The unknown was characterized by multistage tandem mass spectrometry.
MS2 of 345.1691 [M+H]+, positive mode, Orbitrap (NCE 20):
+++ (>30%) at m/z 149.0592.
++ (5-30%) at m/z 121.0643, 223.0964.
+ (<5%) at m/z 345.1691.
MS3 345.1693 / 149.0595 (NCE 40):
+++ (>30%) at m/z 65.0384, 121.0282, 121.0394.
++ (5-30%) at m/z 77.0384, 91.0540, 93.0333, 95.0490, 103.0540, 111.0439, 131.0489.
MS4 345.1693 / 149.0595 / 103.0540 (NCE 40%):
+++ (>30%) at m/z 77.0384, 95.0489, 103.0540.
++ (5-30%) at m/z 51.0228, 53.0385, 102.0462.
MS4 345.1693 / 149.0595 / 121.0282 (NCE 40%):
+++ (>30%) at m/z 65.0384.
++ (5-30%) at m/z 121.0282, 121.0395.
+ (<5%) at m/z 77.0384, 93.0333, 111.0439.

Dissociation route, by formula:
C20H25O5+, minus C11H16O3 gives C9H9O2+, minus CH2O2 gives C8H7+
C20H25O5+, minus C11H16O3 gives C9H9O2+, minus C2H4 gives C7H5O2+
{"formula": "C20H24O5", "smiles": "O=C(c1ccccc1OCC)c1cc(OCC)c(OC)cc1OCC"}
